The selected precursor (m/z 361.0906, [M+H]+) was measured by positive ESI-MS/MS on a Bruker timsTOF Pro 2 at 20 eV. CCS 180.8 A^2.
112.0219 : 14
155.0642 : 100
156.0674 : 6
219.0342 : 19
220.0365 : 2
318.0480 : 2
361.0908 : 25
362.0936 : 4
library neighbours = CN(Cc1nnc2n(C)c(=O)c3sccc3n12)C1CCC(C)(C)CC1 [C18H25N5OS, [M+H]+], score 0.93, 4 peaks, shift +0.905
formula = C15H16N6OS2
smiles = Cc1csc(CN(C)Cc2nnc3n(C)c(=O)c4sccc4n23)n1
